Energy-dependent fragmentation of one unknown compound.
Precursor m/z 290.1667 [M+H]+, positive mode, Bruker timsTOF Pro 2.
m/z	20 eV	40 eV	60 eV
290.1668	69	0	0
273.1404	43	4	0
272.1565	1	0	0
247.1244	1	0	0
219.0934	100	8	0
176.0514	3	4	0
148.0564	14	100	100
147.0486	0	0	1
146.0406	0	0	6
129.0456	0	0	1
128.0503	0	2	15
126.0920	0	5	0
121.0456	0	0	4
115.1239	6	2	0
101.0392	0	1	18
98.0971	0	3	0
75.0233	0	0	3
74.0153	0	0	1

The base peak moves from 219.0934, C12H12FN2O+, at the lowest energy to 148.0564, C9H7FN+, at the highest.
{"fragments": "273.1404 C16H18FN2O+, 219.0934 C12H12FN2O+, 148.0564 C9H7FN+", "formula": "C16H20FN3O", "smiles": "CC1(C)CNCCN1C(=O)Cc1c[nH]c2cc(F)ccc12"}
